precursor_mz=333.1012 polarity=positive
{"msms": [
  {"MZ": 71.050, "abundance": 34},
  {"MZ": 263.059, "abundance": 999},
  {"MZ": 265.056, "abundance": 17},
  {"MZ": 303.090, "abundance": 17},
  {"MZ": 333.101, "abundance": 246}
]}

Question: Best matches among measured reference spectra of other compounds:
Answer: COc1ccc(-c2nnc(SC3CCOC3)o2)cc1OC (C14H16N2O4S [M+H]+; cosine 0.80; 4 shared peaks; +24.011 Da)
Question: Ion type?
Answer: [M+H]+
Question: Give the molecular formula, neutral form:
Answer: C17H17ClN2O3
Question: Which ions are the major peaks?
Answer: 263.059 C13H12ClN2O2+, 71.050 C4H7O+
Question: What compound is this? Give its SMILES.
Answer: Cc1ccc(Cl)cc1NC(=O)c1ccnc(OC2CCOC2)c1
Question: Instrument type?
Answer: Bruker timsTOF Pro 2
Question: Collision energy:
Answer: 20 eV
Question: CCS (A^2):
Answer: 180.3
